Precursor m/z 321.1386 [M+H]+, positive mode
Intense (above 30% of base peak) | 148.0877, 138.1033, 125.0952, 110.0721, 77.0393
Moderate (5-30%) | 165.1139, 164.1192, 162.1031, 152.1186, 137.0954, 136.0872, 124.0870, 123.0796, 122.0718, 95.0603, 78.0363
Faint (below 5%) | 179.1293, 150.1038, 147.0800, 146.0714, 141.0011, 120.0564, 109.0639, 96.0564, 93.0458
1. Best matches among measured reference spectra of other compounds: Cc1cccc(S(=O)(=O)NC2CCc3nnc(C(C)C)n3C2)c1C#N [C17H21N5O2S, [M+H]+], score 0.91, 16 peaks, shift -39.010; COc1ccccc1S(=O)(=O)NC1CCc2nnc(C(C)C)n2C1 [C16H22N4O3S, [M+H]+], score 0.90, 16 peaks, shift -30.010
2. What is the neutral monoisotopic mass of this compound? 320.1307
3. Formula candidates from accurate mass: C10H23F3N4S2 (-0.9 ppm), C12H21FN4O3S (-1.6 ppm), C15H20N4O2S (+2.0 ppm), C19H22ClFO (-9.4 ppm); 47 CHNOPSFCl formulas within 10 ppm
4. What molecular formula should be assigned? C15H20N4O2S
5. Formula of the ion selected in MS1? C15H21N4O2S+
6. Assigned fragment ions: 148.0877 C8H10N3+, 138.1033 C7H12N3+, 122.0718 C6H8N3+, 110.0721 C5H8N3+, 77.0393 C6H5+
7. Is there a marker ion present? 77.0393 = phenyl
8. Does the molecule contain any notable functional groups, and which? sulfonamide, benzene ring
9. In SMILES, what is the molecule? CC(C)c1nnc2n1CC(NS(=O)(=O)c1ccccc1)CC2
10. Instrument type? Bruker timsTOF Pro 2
11. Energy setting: 60 eV
12. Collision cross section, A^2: 171.8
